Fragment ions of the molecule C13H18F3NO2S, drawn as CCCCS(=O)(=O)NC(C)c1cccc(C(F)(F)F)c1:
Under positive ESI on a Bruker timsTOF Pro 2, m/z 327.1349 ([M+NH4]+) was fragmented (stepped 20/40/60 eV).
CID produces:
M/Z | I(rel) [%] | Annotation
----- | ----- | -----
133.045 | 57 | C9H6F+
133.050 | 16 | 
135.042 | 7 | 
138.058 | 89 | C4H12NO2S+
140.058 | 5 | 
141.068 | 6 | 
153.050 | 19 | 
153.054 | 49 | 
173.058 | 100 | C9H8F3+
174.068 | 5 | 
217.132 | 38 | 
254.078 | 5 | 
